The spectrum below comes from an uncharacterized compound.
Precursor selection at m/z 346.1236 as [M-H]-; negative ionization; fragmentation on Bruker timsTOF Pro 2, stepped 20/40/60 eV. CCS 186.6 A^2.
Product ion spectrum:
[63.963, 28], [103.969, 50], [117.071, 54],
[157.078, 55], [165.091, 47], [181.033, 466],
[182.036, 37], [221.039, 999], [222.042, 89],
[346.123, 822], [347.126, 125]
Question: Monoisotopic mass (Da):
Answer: 347.1304
Question: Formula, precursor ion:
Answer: C17H20N3O3S-
Question: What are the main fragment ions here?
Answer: 181.033 C9H9O2S-; 117.071 C9H9-
Question: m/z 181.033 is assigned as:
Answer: C9H9O2S-
Question: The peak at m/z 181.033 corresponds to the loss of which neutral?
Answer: C8H11N3O
Question: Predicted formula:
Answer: C17H21N3O3S
Question: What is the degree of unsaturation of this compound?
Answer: 9
Question: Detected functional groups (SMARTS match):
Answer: aniline nitrogen; sulfonamide; benzene ring
Question: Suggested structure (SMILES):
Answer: O=S(=O)(Nc1nnc(CC2CCCC2)o1)c1ccc2c(c1)CCC2
Question: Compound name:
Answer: N-[5-(cyclopentylmethyl)-1,3,4-oxadiazol-2-yl]-2,3-dihydro-1H-indene-5-sulfonamide
